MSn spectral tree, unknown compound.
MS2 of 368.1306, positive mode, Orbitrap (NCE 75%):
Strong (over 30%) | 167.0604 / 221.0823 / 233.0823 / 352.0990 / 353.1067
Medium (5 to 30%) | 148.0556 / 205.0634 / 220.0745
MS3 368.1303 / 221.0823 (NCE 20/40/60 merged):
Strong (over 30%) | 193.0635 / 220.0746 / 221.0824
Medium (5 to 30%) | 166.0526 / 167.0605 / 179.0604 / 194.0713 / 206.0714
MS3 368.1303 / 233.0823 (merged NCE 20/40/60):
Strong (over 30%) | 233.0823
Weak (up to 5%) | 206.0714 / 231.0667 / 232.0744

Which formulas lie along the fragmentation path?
C22H15FN5+, minus C9H6FN gives C13H9N4+
How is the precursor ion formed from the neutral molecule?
[M+H]+
What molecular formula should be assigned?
C22H14FN5
SMILES:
c1cnc2c(c1)c1nc(-c3c(C)[nH]c4ccc(F)cc34)[nH]c1c1cccnc12
